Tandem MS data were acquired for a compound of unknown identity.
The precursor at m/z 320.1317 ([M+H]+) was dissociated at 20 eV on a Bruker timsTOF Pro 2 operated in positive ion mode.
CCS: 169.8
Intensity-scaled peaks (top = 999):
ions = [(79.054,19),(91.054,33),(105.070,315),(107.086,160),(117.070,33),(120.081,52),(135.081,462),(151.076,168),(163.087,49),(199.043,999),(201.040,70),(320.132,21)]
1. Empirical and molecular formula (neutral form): C17H21NO3S
2. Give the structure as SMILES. COc1ccc(S(=O)(=O)NCCc2ccccc2)c(C)c1C
